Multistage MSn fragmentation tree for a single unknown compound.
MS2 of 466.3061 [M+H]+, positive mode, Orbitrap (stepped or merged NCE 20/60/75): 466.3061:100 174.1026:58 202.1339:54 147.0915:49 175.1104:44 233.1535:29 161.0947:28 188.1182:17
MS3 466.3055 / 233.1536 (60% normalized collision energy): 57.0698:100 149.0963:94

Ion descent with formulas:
C28H40N3O3+, minus C13H19N3O gives C15H21O2+
1. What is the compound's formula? C28H39N3O3
2. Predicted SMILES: Cc1cc2nc(NCCCO)n(CC(=O)c3cc(C(C)(C)C)c(O)c(C(C)(C)C)c3)c2cc1C
